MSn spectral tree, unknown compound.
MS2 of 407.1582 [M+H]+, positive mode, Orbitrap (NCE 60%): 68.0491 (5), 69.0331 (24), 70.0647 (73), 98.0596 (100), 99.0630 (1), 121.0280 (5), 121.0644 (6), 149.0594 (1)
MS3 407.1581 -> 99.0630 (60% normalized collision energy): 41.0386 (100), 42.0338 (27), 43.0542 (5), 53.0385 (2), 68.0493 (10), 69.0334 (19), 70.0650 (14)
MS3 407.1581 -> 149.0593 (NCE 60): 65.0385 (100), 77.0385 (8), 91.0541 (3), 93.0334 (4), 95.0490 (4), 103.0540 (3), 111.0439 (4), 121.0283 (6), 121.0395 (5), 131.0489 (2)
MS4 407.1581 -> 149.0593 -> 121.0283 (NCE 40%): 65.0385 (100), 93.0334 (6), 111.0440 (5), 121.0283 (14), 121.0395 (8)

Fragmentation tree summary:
C21H22F3N2O3+ -(C12H13F3N2O)-> C9H9O2+ -(C2H4)-> C7H5O2+
From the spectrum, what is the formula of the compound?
C21H21F3N2O3
Elucidated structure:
c1(C(=O)N(CN2CCCC2=O)c2cccc(C(F)(F)F)c2)ccccc1OCC
Annotated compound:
2-ethoxy-N-[(2-oxopyrrolidin-1-yl)methyl]-N-[3-(trifluoromethyl)phenyl]benzamide
